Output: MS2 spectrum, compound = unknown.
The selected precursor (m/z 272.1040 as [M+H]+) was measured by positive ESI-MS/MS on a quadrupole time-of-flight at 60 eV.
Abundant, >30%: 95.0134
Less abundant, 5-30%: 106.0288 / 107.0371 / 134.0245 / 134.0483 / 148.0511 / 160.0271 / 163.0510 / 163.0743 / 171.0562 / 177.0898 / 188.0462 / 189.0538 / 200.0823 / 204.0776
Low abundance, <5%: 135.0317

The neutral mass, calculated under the [M+H]+ assumption, is 272.1040 - 1.0073 = 271.0967 Da.
10 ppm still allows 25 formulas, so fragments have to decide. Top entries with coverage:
C11H14FN3O4 -0.4 ppm, 73%
C14H13N3O3 +3.8 ppm, 100%
C9H14ClN7O +7.0 ppm, 96%
C8H14N7O2P +7.6 ppm, 100%
C11H17N3O3S -8.6 ppm, 73%
Tie-break: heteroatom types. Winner C14H13N3O3 (+3.8 ppm, RDBE 10); runner-up C8H14N7O2P needs more element kinds.
Candidate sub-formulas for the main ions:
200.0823 C11H10N3O+, loss of C3H4O2
188.0462 C9H6N3O2+, loss of C5H8O
160.0271 C8H4N2O2+, loss of C6H10NO
134.0483 C7H6N2O+, loss of C7H8NO2
95.0134 C5H3O2+, loss of C9H11N3O
Result: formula C14H13N3O3, SMILES CN(C)c1nc2cc(NC(=O)c3ccoc3)ccc2o1
